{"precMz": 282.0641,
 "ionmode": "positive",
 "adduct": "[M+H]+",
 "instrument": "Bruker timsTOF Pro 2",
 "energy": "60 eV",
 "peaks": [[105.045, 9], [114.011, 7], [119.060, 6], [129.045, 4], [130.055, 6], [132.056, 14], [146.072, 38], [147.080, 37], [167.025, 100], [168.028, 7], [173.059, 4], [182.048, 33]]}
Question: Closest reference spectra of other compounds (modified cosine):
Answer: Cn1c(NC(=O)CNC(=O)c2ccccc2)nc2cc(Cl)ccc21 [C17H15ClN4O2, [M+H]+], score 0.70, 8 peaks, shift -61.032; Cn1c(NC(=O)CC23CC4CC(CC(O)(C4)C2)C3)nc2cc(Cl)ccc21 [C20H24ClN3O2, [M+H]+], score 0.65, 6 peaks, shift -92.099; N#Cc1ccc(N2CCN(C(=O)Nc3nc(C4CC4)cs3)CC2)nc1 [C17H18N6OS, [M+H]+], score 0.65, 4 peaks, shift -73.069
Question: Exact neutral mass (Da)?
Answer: 281.0567
Question: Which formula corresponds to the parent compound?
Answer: C12H12ClN3O3
Question: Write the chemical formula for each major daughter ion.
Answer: 182.048 C8H9ClN3+, 146.072 C8H8N3+, 132.056 C7H6N3+, 129.045 C8H5N2+
Question: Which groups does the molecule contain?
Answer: carboxylic acid, amide, benzene ring, imidazole, aryl chloride
Question: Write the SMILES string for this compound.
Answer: Cn1c(NC(=O)CCC(=O)O)nc2cc(Cl)ccc21
Question: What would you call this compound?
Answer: 3-[(5-chloro-1-methyl-1H-1,3-benzodiazol-2-yl)carbamoyl]propanoic acid
